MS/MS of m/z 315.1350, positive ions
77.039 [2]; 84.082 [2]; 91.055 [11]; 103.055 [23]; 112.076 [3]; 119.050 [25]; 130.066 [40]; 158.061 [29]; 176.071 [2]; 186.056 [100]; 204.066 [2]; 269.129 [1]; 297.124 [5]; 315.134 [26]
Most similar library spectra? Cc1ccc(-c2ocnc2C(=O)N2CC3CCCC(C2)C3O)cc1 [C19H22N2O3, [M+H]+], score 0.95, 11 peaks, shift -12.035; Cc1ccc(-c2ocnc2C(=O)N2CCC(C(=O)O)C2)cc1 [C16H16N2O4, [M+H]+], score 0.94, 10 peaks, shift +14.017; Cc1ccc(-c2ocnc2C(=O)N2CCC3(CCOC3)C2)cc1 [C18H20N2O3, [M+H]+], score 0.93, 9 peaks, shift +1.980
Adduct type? [M+H]+
Formula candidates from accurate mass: C14H19FN2O5 (-0.2 ppm), C8H20FN6O4P (+3.0 ppm), C17H18N2O4 (+3.4 ppm), C14H19F5O2 (-8.9 ppm); 49 CHNOPSFCl formulas within 10 ppm
Anyone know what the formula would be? C17H18N2O4
Write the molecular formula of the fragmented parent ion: C17H19N2O4+
Loss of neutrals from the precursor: H2O (water) to 297.124
What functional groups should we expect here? carboxylic acid, amide, benzene ring, piperidine
What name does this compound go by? 1-[5-(4-methylphenyl)-1,3-oxazole-4-carbonyl]piperidine-3-carboxylic acid
2D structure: Cc1ccc(-c2ocnc2C(=O)N2CCCC(C(=O)O)C2)cc1
MS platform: Bruker timsTOF Pro 2
Energy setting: stepped 20/40/60 eV
Collision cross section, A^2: 168.1
